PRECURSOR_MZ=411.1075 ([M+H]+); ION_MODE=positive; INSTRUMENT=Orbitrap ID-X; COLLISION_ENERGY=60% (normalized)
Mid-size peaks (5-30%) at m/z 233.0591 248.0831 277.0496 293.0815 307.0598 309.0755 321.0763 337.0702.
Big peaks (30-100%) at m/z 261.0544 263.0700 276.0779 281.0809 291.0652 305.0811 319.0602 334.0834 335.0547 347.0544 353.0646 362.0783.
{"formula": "C22H18O8", "smiles": "COc1cc(-c2c3c(c(O)c4cc5c(cc24)OCO5)COC3=O)cc(OC)c1OC", "name": "Dehydropodophyllotoxin", "reported_from": "Hernandia ovigera, Hernandia guianensis, Condea verticillata, Sinopodophyllum hexandrum and 3 more"}
